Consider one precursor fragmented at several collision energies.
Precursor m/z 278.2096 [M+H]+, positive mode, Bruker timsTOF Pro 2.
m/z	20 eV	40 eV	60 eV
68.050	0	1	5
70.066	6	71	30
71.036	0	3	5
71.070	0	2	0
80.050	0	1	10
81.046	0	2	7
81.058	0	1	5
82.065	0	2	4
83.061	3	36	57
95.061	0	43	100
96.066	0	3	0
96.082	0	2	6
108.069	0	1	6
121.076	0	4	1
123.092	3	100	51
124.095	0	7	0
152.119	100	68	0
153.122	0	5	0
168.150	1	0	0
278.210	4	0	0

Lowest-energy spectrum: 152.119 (C8H14N3+) on top. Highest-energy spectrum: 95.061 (C5H7N2+) on top.
formula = C13H23N7
smiles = CCCCn1nnnc1CNC(C)Cn1cc(C)cn1
